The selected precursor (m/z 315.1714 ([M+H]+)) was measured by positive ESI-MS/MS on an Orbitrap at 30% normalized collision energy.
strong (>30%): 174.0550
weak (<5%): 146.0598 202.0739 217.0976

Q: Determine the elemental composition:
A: C18H22N2O3
Q: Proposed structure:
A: COc1c(C(=O)N2CCOCC2CC2CC2)[nH]c2ccccc12
